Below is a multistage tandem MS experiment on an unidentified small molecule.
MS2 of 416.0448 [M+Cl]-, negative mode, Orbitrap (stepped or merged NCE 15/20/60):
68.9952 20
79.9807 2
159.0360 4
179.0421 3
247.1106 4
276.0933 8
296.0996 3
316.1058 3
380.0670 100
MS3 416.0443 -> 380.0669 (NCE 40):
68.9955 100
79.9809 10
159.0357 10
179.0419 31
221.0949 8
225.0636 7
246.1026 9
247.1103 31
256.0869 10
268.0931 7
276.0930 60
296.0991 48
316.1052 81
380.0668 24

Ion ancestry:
C17H14ClF3N3O2S- -(ClH)-> C17H13F3N3O2S-
Composition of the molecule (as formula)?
C17H14F3N3O2S
Assigned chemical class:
Pyrazoles
Propose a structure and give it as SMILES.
Cc1ccc(-c2cc(C(F)(F)F)nn2-c2ccc(S(N)(=O)=O)cc2)cc1
Compound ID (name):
celecoxib
